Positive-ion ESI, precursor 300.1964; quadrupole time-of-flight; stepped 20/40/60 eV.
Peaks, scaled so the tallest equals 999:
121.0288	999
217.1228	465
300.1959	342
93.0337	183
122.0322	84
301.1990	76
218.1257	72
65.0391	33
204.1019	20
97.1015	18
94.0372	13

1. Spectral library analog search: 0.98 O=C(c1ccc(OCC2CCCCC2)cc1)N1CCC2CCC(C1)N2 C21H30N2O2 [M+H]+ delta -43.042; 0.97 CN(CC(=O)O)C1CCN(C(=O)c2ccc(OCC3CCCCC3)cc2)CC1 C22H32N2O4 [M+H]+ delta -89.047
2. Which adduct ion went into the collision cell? [M+H-NH3]+
3. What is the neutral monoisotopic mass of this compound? 316.2151
4. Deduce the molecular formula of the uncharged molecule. C19H28N2O2
5. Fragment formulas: 217.1228 C14H17O2+; 121.0288 C7H5O2+; 93.0337 C6H5O+
6. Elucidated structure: NC(CNC(=O)c1ccc(OCC2CCCCC2)cc1)C1CC1
